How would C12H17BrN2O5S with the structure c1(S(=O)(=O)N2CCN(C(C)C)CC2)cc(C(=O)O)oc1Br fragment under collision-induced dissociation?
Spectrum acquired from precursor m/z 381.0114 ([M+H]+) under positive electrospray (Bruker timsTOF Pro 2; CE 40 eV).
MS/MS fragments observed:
72.0819, 246
85.0769, 1000
86.0844, 304
86.0968, 222
113.1080, 837
127.1256, 53
338.9660, 560
381.0097, 112
Ion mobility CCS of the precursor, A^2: 175.6
